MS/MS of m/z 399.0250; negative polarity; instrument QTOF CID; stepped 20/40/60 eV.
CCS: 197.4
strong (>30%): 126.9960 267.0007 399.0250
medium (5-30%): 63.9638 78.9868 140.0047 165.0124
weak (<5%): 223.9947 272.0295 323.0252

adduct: [M-H]-
neutral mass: 400.0318
precursor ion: C16H16ClN2O4S2-
fragments: 267.0007 C11H8ClN2O2S-; 165.0124 C7H5N2OS-; 126.9960 C6H4ClO-; 78.9868 CH3O2S-; 63.9638 O2S-
formula: C16H17ClN2O4S2
rdbe: 9
groups: amide; benzene ring; thiazole; aryl chloride
smiles: CC1(NC(=O)c2csc(COc3ccc(Cl)cc3)n2)CCS(=O)(=O)C1
